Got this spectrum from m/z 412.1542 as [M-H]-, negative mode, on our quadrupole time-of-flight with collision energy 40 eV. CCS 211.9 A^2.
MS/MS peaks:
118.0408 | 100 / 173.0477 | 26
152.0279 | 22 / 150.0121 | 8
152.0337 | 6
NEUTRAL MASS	413.1619
PRECURSOR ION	C21H23ClN5O2-
FRAGMENTS	173.0477 C8H5N4O-; 152.0279 C8H7ClN-; 150.0121 C8H5ClN-; 118.0408 C6H4N3-
FORMULA	C21H24ClN5O2
SMILES	C1CN(C(CNC(=O)c2cnn3ccncc23)c2ccc(Cl)cc2)CC(C)(C)O1
